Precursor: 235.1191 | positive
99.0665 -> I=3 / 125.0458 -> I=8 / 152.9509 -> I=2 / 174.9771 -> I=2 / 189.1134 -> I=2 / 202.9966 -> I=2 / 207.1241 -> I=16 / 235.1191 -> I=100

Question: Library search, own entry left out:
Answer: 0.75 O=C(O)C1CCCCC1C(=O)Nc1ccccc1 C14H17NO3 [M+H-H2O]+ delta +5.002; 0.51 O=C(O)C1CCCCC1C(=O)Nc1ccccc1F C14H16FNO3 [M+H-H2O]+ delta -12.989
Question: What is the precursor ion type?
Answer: [M+H-H2O]+
Question: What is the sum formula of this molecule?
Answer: C11H16N4O3
Question: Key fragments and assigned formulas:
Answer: 207.1241 C10H15N4O+, 125.0458 C4H5N4O+, 99.0665 C3H7N4+
Question: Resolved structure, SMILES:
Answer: Cc1nc(NC(=O)C2CCCC(C(=O)O)C2)n[nH]1
Question: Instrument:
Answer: Orbitrap ID-X
Question: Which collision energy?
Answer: NCE 20
